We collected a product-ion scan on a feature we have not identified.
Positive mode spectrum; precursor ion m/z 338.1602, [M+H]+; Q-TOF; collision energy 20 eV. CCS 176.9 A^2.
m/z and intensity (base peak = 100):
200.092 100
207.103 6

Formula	C17H23NO6
Groups	carboxylic acid; amide; benzene ring; morpholine
Smiles	CCOc1ccccc1OCCCC(=O)N1CCOCC1C(=O)O
